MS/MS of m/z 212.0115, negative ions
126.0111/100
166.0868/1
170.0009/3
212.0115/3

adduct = [M-H]-
candidate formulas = C8H8NO4P (-1.5 ppm), C5H6F3N3OS (+1.9 ppm), C9H8ClNO3 (-2.3 ppm); 6 CHNOPSFCl formulas within 5 ppm
formula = C9H8ClNO3
neutral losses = C2H2O (ketene) to 170.0009
smiles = CC(=O)Nc1c(Cl)cccc1C(=O)O
instrument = Orbitrap ID-X
collision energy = 20% (normalized)
